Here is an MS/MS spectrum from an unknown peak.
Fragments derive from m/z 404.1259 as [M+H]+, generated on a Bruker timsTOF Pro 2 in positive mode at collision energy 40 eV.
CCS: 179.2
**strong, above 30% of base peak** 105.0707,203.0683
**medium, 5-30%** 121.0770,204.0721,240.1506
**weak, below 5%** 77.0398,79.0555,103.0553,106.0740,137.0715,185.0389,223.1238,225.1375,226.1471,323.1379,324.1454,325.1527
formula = C17H20F3N3O3S
smiles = O=S(=O)(NCc1cccc(COCC(F)(F)F)c1)c1cn2c(n1)CCCC2
